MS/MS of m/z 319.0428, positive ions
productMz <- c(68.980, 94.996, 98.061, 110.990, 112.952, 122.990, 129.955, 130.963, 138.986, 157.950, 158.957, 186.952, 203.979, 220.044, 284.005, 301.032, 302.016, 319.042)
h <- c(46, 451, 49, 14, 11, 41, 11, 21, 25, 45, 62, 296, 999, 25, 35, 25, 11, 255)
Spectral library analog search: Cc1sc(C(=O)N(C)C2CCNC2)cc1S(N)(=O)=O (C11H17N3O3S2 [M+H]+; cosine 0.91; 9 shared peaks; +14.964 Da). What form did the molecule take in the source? [M+H]+. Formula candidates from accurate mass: C17H4F2N4O (+0.6 ppm), C11H14N2O5S2 (+3.5 ppm), C10H10N2O10 (+6.2 ppm); 90 CHNOPSFCl formulas within 10 ppm. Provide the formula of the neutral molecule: C11H14N2O5S2. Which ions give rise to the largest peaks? 284.005 C11H10NO4S2+; 203.979 C6H6NO3S2+; 186.952 C6H3O3S2+; 158.957 C5H3O2S2+; 157.950 C5H2O2S2+; 122.990 C6H3OS+; 98.061 C5H8NO+; 94.996 C5H3S+. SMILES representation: Cc1sc(C(=O)N2CCC(C(=O)O)C2)cc1S(N)(=O)=O. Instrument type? Bruker timsTOF Pro 2. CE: 20/40/60 eV combined.
